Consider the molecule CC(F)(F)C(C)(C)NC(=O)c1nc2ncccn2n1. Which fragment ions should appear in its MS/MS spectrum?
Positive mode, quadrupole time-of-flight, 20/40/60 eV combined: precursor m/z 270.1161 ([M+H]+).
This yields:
147.030/100 C6H3N4O+, 164.057/45 C6H6N5O+, 270.116/35 C11H14F2N5O+, 250.110/29 C11H13FN5O+, 146.046/29 C6H4N5+
230.104/22 C11H12N5O+, 79.030/20, 92.025/16, 121.051/10 C5H5N4+, 165.048/7
87.061/3 C5H8F+, 212.094/2 C11H10N5+
